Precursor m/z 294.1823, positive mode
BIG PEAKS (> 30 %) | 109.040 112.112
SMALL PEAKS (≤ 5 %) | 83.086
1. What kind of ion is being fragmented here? [M+H]+
2. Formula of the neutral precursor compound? C15H23N3O3
3. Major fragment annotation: 112.112 C7H14N+, 109.040 C5H5N2O+
4. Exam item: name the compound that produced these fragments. ethyl 1-(3-methyl-1H-pyrazole-5-carbonyl)-3-(propan-2-yl)pyrrolidine-3-carboxylate
5. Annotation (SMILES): CCOC(=O)C1(C(C)C)CCN(C(=O)c2cc(C)n[nH]2)C1
6. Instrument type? Bruker timsTOF Pro 2
7. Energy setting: 40 eV
8. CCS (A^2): 170.0
